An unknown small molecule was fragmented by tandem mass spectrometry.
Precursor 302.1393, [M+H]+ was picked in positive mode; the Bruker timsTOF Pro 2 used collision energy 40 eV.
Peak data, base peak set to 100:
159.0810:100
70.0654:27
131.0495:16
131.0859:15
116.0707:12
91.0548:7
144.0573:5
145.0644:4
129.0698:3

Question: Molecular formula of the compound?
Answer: C17H19NO4
Question: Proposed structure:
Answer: C(C(=O)N1CCCC1C(=O)O)c1c(CC)oc2ccccc12
